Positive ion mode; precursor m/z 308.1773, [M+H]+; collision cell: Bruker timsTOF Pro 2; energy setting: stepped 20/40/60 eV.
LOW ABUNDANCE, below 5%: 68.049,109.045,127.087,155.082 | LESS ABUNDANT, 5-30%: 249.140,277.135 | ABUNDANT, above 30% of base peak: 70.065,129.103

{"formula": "C16H22FN3O2", "groups": "amide; urea; benzene ring; pyrrolidine; aryl fluoride", "smiles": "CNC(=O)C1CCCN1C(=O)NCCCc1cccc(F)c1"}
